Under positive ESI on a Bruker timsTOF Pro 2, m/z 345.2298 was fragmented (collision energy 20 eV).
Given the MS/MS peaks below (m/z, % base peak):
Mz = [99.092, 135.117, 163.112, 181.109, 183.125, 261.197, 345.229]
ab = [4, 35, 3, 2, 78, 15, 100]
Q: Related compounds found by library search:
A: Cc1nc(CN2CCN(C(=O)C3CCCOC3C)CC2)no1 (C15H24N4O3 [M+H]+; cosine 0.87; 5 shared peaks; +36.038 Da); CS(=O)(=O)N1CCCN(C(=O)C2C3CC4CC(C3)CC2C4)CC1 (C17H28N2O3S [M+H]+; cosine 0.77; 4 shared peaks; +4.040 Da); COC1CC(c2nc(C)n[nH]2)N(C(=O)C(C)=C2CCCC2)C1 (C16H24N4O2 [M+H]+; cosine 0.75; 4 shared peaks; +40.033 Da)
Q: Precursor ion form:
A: [M+H]+
Q: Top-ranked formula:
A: C19H28N4O2
Q: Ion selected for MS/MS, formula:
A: C19H29N4O2+
Q: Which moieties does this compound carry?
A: amide; tertiary amine; piperazine
Q: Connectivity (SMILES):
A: Cc1nc(CN2CCN(C(=O)C3C4CC5CC(C4)CC3C5)CC2)no1
